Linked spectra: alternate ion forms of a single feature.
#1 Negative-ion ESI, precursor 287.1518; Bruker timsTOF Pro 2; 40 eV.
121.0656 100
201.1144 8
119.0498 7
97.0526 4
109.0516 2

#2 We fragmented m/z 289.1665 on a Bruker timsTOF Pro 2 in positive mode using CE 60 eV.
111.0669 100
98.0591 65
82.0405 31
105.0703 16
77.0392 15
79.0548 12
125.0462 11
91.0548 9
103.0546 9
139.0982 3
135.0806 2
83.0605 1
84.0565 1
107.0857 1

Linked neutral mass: 288.1591 from 287.1518 as [M-H]-; 288.1592 from 289.1665 as [M+H]+
1. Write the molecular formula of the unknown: C15H20N4O2
2. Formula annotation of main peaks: from the [M+H]+ precursor, 111.0669 C4H7N4+, 105.0703 C8H9+, 82.0405 C3H4N3+, 79.0548 C6H7+, 77.0392 C6H5+
3. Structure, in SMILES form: CCn1nc(C)nc1NC(=O)COc1ccc(C)c(C)c1
